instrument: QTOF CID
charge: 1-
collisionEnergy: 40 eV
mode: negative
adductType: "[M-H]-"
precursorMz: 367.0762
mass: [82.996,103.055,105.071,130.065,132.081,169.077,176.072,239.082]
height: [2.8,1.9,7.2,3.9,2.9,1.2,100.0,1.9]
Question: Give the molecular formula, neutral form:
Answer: C19H16N2O4S
Question: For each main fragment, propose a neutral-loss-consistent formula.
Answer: 176.072 C10H10NO2-, 130.065 C9H8N-, 105.071 C8H9-
Question: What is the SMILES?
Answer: O=C(O)C1Cc2ccccc2CN1C(=O)Cc1coc(-c2cccs2)n1
